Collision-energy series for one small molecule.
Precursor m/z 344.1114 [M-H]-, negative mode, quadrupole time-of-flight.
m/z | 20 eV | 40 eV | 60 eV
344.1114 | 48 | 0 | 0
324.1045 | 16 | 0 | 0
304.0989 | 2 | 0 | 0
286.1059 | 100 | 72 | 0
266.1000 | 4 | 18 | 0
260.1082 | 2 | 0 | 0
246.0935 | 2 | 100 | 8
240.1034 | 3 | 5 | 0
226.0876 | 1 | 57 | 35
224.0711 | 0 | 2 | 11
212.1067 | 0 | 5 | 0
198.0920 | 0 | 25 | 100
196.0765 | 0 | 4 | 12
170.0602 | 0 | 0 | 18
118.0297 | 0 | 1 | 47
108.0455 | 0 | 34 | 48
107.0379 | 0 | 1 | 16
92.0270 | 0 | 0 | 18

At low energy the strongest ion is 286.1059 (C14H15F3NO2-), but at high energy 198.0920 (C13H12NO-) outgrows it.
1. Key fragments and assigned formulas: 324.1045 C16H16F2NO4-, 286.1059 C14H15F3NO2-, 266.1000 C14H14F2NO2-, 246.0935 C14H13FNO2-, 226.0876 C14H12NO2-, 198.0920 C13H12NO-, 196.0765 C13H10NO-, 170.0602 C11H8NO-
2. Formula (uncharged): C16H18F3NO4
3. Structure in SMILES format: O=C(O)COc1cccc(NC(=O)C2CCCCC2C(F)(F)F)c1
